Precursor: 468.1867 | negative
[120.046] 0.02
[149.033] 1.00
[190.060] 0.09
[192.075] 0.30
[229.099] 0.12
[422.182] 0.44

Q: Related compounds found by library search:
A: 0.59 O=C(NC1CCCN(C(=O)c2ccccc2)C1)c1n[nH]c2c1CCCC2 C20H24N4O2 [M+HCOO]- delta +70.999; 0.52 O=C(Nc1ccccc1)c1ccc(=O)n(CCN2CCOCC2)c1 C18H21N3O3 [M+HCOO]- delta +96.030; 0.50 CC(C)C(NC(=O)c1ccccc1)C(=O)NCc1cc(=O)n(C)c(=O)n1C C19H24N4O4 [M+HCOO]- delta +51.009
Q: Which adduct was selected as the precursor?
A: [M+HCOO]-
Q: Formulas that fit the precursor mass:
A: C20H24F3N5O2 (+0.7 ppm), C18H23F6N5 (+6.5 ppm), C20H30N3O5P (-9.0 ppm), C23H28F3NOS (+9.8 ppm); 116 CHNOPSFCl formulas within 10 ppm
Q: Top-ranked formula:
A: C20H24F3N5O2
Q: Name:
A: 1-(1-benzoylpiperidin-3-yl)-3-methyl-3-{[1-methyl-3-(trifluoromethyl)-1H-pyrazol-4-yl]methyl}urea
Q: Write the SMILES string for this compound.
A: CN(Cc1cn(C)nc1C(F)(F)F)C(=O)NC1CCCN(C(=O)c2ccccc2)C1
Q: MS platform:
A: Bruker timsTOF Pro 2
Q: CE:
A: 40 eV
Q: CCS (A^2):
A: 203.6
